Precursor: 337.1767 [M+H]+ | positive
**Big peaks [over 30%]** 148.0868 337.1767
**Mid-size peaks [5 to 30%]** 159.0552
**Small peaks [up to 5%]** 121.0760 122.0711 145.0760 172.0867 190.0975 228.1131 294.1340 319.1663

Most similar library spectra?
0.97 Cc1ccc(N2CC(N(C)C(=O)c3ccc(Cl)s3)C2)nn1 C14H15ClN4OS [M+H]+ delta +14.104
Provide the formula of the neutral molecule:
C18H20N6O
Annotated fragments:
228.1131 C13H14N3O+; 159.0552 C9H7N2O+; 148.0868 C8H10N3+
Which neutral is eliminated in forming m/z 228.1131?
C5H7N3
Candidate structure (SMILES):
Cc1ccc(N2CC(N(C)C(=O)c3nn(C)c4ccccc34)C2)nn1
Which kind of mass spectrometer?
Orbitrap ID-X
CE:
NCE 30
